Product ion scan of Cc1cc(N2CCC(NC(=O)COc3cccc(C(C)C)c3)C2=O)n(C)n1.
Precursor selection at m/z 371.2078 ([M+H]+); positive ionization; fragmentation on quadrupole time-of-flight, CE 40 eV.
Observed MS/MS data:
mz,intensity,formula
371.2094,213,C20H27N4O3+
207.1251,124,C10H15N4O+
193.1090,999,C9H13N4O+
178.0987,129,C9H12N3O+
150.1034,236,C8H12N3+
136.0876,81,C7H10N3+
124.0873,855,C6H10N3+
CCS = 203.0
